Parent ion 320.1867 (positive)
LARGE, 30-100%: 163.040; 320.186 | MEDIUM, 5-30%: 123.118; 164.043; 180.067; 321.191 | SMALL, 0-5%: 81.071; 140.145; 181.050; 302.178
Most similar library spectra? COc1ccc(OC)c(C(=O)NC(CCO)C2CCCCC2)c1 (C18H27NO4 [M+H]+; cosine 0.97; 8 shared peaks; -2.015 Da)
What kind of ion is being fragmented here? [M+H]+
What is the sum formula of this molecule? C18H25NO4
Which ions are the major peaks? 180.067 C9H10NO3+, 163.040 C9H7O3+, 123.118 C9H15+
Best-matching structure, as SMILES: O=C(NC(CCO)C1CCCCC1)c1ccc2c(c1)OCCO2
Putative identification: N-(1-cyclohexyl-3-hydroxypropyl)-2,3-dihydro-1,4-benzodioxine-6-carboxamide
Instrument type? Bruker timsTOF Pro 2
CE: 20 eV
